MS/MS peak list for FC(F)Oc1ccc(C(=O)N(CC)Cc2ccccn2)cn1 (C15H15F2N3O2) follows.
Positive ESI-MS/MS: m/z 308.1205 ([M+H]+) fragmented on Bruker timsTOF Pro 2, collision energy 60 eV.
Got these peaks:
M/Z	I(rel)	label
122.0241	999	C6H4NO2+
94.0294	276
124.0199	24	C6H3FNO+
96.0249	22	C5H3FN+
66.0346	22
CCS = 172.1
